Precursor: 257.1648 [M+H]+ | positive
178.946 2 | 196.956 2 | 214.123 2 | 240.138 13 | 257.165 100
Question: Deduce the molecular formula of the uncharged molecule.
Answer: C16H20N2O
Question: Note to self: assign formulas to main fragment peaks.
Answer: 240.138 C16H18NO+
Question: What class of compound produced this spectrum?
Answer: Organoheterocyclic compounds > Phenanthrolines
Question: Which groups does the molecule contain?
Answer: secondary amine; pyridine; piperidine
Question: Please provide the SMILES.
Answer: CC1=CC2Cc3[nH]c(=O)ccc3C3(C1)NCCCC23
Question: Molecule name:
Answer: huperzine b
Question: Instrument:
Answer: Orbitrap ID-X
Question: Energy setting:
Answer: NCE 20%
